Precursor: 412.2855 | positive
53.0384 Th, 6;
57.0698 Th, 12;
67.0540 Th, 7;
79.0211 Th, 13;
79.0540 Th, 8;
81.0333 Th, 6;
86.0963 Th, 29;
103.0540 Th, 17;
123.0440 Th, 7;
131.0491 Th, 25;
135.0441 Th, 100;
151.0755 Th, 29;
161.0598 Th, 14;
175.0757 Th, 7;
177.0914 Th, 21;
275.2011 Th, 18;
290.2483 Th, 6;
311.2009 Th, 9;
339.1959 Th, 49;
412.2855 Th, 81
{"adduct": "[M+H]+", "formula": "C26H37NO3", "diagnostic_ions": "57.0698 = butyl cation", "smiles": "O=C(C=CC=CCCCCCCCCC=Cc1ccc2c(c1)OCO2)NCC(C)C", "name": "Brachystamide b", "main_genus": "Piper", "instrument": "Orbitrap ID-X", "collision_energy": "stepped or merged NCE 20/30/60"}
